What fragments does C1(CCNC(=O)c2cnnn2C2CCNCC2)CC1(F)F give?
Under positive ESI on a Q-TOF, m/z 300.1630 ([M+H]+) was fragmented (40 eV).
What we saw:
82.0654 12
84.0811 100
95.0602 4
96.0197 7
100.0561 4
102.0723 4
123.0558 4
151.0872 5
Collision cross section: 169.4
